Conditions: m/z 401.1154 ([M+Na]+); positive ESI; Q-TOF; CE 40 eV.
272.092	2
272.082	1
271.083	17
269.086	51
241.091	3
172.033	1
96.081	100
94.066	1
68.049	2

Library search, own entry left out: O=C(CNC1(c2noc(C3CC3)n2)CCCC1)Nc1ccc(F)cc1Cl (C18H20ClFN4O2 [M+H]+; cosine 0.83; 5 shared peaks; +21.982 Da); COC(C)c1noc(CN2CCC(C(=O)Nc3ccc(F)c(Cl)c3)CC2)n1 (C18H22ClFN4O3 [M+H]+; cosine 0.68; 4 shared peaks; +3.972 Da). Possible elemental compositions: C18H20ClFN4O2 (+0.8 ppm), C13H23ClF4N4S (-1.7 ppm), C11H14F4N10O (-7.0 ppm); 132 CHNOPSFCl formulas within 10 ppm. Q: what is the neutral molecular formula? C18H20ClFN4O2. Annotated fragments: 269.086 C13H15ClFN2O+, 241.091 C12H15ClFN2+, 96.081 C6H10N+. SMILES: O=C(CN1CCCCC1c1noc(C2CC2)n1)Nc1cc(Cl)ccc1F.
